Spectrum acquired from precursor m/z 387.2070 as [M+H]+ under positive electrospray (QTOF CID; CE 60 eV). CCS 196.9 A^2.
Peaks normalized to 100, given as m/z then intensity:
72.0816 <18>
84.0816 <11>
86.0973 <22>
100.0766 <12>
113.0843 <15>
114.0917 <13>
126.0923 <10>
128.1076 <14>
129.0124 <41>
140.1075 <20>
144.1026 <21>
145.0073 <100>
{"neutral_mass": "386.1988", "precursor_ion": "C17H31N4O4S+", "fragments": "145.0073 C4H5N2O2S+; 129.0124 C4H5N2OS+; 86.0973 C5H12N+", "formula": "C17H30N4O4S", "groups": "alcohol; tertiary amine; sulfonamide; morpholine; pyrazole", "smiles": "Cc1cc(S(=O)(=O)NCC2(CO)COCC(C)N2C)n(C2CCCC2)n1"}
